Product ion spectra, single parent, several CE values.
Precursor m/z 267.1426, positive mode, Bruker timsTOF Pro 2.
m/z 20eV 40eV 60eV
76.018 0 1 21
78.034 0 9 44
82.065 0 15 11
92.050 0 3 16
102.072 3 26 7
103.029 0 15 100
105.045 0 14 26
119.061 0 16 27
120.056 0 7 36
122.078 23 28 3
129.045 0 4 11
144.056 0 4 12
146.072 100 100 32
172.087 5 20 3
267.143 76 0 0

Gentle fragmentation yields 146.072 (C8H8N3+) as the main ion, while stronger fragmentation makes 103.029 (C6H3N2+) the main ion.
1. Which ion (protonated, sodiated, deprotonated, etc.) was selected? [M+H]+
2. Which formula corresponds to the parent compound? C13H16F2N4
3. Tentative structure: CC(F)(F)CN1CCN(c2ncccc2C#N)CC1
